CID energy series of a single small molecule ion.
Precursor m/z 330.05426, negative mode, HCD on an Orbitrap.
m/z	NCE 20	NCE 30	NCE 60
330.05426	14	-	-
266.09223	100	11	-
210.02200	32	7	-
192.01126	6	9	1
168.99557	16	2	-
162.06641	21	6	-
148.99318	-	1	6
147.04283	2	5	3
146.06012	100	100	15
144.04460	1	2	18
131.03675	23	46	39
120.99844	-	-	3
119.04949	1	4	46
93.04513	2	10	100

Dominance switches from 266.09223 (C15H12N3O2-) to 93.04513 (C5H5N2-) across the collision energy range.
Question: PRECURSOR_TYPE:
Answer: [M-H]-
Question: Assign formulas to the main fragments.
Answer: 266.09223 C15H12N3O2-; 210.02200 C9H8NO3S-; 162.06641 C8H8N3O-; 146.06012 C9H8NO-; 131.03675 C8H5NO-; 119.04949 C8H7O-; 93.04513 C5H5N2-
Question: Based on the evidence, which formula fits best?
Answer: C15H13N3O4S
Question: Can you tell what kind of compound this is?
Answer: Organoheterocyclic compounds / Benzothiazines
Question: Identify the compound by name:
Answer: piroxicam
Question: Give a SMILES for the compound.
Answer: CN1C(C(=O)Nc2ccccn2)=C(O)c2ccccc2S1(=O)=O
